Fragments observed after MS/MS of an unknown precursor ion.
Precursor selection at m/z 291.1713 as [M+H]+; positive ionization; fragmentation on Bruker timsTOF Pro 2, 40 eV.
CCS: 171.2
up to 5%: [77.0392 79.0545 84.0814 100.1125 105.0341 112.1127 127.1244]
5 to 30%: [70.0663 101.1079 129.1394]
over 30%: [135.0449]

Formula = C16H22N2O3
Smiles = CCCN(C(=O)Cc1ccc2c(c1)OCO2)C1CCNC1
